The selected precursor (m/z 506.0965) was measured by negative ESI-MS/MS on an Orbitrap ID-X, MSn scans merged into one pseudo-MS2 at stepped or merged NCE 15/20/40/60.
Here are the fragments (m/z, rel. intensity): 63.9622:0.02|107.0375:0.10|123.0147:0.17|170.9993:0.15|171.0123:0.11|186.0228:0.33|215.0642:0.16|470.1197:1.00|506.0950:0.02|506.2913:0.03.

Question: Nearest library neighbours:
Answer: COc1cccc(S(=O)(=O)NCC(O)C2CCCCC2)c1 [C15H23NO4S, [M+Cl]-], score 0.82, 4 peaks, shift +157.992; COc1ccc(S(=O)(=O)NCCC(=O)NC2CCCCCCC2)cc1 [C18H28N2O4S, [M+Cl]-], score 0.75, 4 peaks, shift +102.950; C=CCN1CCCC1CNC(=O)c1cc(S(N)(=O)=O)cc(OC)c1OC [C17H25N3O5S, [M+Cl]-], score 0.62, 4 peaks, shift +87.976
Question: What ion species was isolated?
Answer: [M+Cl]-
Question: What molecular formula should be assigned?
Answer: C23H25N3O4S2
Question: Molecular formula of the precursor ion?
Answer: C23H25ClN3O4S2-
Question: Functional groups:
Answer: amide; methoxy; aniline nitrogen; sulfonamide; benzene ring
Question: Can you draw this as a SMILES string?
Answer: COc1ccc(S(=O)(=O)NCCCC(=O)Nc2ccc(Sc3ccc(N)cc3)cc2)cc1
Question: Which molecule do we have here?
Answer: BI-6C9
